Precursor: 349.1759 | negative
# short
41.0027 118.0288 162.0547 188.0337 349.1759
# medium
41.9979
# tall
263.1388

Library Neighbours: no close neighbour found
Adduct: [M-H]-
Candidate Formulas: C11H23FN8O4 (+1.6 ppm), C18H26N2O5 (-2.8 ppm), C18H32ClFOS (-4.2 ppm); 20 CHNOPSFCl formulas within 5 ppm
Formula: C18H26N2O5
Smiles: COC(=O)CCNC(=O)C(CC(C)C)NC(=O)c1ccc(OC)cc1
Instrument: Orbitrap ID-X
Collision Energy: merged NCE 15/20/60
